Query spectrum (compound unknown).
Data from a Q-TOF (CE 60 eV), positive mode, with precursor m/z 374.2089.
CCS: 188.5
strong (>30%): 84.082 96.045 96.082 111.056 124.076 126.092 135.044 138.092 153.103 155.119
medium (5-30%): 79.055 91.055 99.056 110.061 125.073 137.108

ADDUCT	[M+H]+
DIAGNOSTIC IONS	84.082 = tetrahydropyridinium (piperidine type)
FORMULA	C20H27N3O4
SMILES	CN1CC2C(CCCN2C(=O)NCC(C)(C)c2ccc3c(c2)OCO3)C1=O
